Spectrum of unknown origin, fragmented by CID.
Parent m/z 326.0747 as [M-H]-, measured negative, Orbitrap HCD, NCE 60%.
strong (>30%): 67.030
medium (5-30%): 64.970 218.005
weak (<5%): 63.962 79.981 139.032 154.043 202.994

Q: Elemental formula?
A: C14H18ClN3O2S
Q: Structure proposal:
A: Cc1cc(S(=O)(=O)NCCCn2ccnc2)c(C)cc1Cl
